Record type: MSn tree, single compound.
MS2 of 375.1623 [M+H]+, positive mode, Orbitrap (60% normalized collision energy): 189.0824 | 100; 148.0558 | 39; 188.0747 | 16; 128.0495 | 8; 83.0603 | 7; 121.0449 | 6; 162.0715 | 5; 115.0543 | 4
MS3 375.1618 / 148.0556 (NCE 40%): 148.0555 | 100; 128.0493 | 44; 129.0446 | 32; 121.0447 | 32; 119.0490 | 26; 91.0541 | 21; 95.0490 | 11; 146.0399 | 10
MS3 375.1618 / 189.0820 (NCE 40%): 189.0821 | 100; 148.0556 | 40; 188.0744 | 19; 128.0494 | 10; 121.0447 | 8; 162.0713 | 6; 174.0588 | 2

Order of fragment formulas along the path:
C22H20FN4O+, minus C13H13N3O gives C9H7FN+
C22H20FN4O+, minus C11H10N2O gives C11H10FN2+
Formula	C22H19FN4O
Smiles	Cn1ccnc1C(NC(=O)C1CC1c1ccc(C#N)cc1)c1ccccc1F
